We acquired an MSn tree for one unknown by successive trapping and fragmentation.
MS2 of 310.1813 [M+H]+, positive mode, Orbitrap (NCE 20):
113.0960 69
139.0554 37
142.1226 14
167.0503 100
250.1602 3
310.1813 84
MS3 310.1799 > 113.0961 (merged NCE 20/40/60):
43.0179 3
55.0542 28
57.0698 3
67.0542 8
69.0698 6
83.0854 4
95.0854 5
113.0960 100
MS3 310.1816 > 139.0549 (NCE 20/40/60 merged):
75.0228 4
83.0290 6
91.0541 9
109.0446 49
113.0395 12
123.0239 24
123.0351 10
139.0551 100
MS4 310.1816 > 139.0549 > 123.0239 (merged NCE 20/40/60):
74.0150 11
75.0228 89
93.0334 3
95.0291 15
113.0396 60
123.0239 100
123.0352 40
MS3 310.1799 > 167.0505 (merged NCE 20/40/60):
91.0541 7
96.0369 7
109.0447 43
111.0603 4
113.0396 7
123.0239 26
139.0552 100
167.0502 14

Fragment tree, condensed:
C17H25FNO3+ -(C10H12FNO2)-> C7H13O+
C17H25FNO3+ -(C9H17NO2)-> C8H8FO+ -(CH4)-> C7H4FO+
C17H25FNO3+ -(C8H17NO)-> C9H8FO2+
- Write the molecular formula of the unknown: C17H24FNO3
- Putative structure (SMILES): c1cc(C(C(=O)OC)N(C)CCC2CCOCC2)ccc1F
- Identify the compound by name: methyl 2-(4-fluorophenyl)-2-{methyl[2-(oxan-4-yl)ethyl]amino}acetate
